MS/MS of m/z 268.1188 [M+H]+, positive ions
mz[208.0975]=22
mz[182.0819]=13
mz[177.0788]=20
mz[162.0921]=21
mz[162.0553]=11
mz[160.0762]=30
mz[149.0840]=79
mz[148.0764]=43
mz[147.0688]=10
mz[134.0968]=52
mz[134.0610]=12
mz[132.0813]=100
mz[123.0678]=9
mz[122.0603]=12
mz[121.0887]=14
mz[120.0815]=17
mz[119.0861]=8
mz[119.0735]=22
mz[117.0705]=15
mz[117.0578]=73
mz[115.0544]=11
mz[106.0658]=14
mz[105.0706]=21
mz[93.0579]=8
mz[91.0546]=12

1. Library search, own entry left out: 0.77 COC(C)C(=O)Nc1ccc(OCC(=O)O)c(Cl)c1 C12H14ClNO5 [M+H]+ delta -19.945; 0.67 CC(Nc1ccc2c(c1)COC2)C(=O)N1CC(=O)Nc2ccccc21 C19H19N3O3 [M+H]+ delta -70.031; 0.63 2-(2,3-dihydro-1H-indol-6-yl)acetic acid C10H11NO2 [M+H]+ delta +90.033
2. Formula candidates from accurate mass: C9H13F4N5 (+3.1 ppm), C13H17NO5 (+3.2 ppm), C11H14FN5O2 (-6.1 ppm), C7H18N5O4P (+7.0 ppm); 15 CHNOPSFCl formulas within 10 ppm
3. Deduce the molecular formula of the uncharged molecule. C13H17NO5
4. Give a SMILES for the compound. COC(C)C(=O)Nc1ccc(OCC(=O)O)cc1C
5. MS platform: Bruker timsTOF Pro 2
6. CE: 40 eV
7. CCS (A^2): 163.3
